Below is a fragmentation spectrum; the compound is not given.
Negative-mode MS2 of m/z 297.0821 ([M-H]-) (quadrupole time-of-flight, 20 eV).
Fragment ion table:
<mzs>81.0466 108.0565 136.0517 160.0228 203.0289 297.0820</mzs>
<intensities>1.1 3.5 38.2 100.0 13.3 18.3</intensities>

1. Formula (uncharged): C15H14N4OS
2. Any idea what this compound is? N-[(3-methyl-1H-pyrazol-5-yl)methyl]-2-phenyl-1,3-thiazole-5-carboxamide
3. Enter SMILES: Cc1cc(CNC(=O)c2cnc(-c3ccccc3)s2)[nH]n1
